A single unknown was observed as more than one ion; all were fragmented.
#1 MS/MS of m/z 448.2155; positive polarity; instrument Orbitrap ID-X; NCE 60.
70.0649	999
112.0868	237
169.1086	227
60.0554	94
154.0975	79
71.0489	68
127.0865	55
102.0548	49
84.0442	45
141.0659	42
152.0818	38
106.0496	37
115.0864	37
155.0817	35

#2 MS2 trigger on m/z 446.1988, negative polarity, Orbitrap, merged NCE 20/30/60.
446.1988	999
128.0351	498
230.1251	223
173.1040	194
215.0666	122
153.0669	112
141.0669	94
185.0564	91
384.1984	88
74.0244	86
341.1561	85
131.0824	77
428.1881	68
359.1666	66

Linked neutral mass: 447.2082 from 448.2155 as [M+H]+; 447.2061 from 446.1988 as [M-H]-
Composition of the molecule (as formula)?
C16H29N7O8
Assign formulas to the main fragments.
from the [M+H]+ precursor, 169.1086 C7H13N4O+, 154.0975 C7H12N3O+, 112.0868 C5H10N3+, 70.0649 C4H8N+, 60.0554 CH6N3+
Proper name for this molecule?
Arg-gly-glu-ser
Putative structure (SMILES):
NC(N)=NCCCC(N)C(=O)NCC(=O)NC(CCC(=O)O)C(=O)NC(CO)C(=O)O
